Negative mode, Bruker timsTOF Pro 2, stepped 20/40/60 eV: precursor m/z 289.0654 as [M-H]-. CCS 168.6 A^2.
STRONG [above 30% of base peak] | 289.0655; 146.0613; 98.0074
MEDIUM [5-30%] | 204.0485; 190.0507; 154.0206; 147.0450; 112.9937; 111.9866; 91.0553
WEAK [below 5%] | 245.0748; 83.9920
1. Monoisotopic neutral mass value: 290.0725
2. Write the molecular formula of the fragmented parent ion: C14H13N2O3S-
3. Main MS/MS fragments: 190.0507 C10H8NO3-, 154.0206 C6H6N2OS-, 147.0450 C9H7O2-, 146.0613 C9H8NO-, 112.9937 C4H3NOS-, 111.9866 C4H2NOS-, 98.0074 C4H4NS-, 91.0553 C7H7-
4. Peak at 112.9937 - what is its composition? C4H3NOS-
5. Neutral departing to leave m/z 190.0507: C4H5NS
6. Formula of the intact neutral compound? C14H14N2O3S
7. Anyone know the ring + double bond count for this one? 9
8. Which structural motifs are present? carboxylic acid; amide; benzene ring; thiazole
9. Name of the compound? 2-[(2-methyl-1,3-thiazol-5-yl)formamido]-3-phenylpropanoic acid
10. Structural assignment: Cc1ncc(C(=O)NC(Cc2ccccc2)C(=O)O)s1
